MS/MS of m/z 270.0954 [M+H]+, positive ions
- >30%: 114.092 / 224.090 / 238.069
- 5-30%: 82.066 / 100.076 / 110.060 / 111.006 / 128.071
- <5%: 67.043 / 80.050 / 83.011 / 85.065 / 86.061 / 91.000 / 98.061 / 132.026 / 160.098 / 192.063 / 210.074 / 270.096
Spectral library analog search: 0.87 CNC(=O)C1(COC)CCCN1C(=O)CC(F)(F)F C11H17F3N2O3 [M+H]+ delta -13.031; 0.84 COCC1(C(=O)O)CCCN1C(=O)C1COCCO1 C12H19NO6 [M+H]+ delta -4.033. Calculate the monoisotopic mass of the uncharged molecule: 269.0875. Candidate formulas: C10H14F3NO4 (+2.3 ppm), C16H15NOS (+2.6 ppm), C10H17F2NO3S (-5.9 ppm); 21 CHNOPSFCl formulas within 10 ppm. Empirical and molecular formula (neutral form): C10H14F3NO4. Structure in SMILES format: COCC1(C(=O)O)CCCN1C(=O)CC(F)(F)F. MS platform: Bruker timsTOF Pro 2. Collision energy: 20/40/60 eV combined. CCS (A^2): 148.3.
